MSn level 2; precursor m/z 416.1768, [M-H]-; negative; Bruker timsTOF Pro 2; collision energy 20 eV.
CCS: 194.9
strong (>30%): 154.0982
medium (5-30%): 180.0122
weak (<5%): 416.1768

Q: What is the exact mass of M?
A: 417.1835
Q: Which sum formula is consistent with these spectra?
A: C20H27N5O3S
Q: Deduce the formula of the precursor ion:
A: C20H26N5O3S-
Q: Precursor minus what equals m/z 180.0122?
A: C12H20N4O
Q: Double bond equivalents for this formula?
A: 10
Q: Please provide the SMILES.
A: CCN(CC)Cc1nc(C2(NS(=O)(=O)c3cc(C#N)ccc3C)CCCC2)no1
